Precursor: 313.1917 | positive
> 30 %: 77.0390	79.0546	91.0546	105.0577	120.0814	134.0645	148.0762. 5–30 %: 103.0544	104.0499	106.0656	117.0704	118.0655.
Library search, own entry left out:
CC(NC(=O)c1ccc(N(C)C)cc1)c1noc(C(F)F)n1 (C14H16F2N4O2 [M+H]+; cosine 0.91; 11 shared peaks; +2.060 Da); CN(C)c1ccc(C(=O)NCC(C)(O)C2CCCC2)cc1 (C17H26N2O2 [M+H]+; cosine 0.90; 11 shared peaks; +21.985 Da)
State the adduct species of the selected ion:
[M+H]+
Give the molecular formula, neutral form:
C19H24N2O2
Precursor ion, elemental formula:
C19H25N2O2+
Formula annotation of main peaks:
148.0762 C9H10NO+, 120.0814 C8H10N+, 105.0577 C7H7N+, 91.0546 C7H7+, 77.0390 C6H5+
Q: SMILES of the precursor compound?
COc1ccc(C)cc1CCNC(=O)c1ccc(N(C)C)cc1
Which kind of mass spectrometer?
Bruker timsTOF Pro 2
CE:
60 eV
Collision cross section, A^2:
179.0
